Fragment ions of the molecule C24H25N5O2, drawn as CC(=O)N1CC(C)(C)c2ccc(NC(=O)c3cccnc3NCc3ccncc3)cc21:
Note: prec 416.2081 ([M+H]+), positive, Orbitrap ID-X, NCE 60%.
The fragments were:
MZ           rel_int %
-------------------------
65.038       8
80.049       7
92.049       100
108.044      4
183.079      3
184.087      5
195.055      7
212.082      100
